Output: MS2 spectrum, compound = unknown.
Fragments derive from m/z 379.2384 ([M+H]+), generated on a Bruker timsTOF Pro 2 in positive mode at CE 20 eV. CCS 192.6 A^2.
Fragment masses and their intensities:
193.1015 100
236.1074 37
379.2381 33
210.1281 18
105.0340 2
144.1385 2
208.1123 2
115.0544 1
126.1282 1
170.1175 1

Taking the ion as [M+H]+, the neutral mass is 379.2384 - 1.0073 = 378.2311 Da.
Searched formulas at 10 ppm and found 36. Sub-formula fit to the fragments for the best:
C24H30N2O2 +1.0 ppm, 100%
C14H28F2N8O2 +2.1 ppm, 98%
C20H26N8 +8.1 ppm, 74%
C29H30 -9.6 ppm, 62%
Parsimony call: C24H30N2O2 (+1.0 ppm, RDBE 11) beats C14H28F2N8O2, which covers the fragments equally but needs more heteroatom kinds.
Main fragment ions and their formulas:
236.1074 C16H14NO+, loss of C8H17NO
210.1281 C15H16N+, loss of C9H15NO2
193.1015 C15H13+, loss of C9H18N2O2
The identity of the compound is CC1CC(CCNC(=O)N2Cc3ccccc3CC2c2ccccc2)CCO1, formula C24H30N2O2.
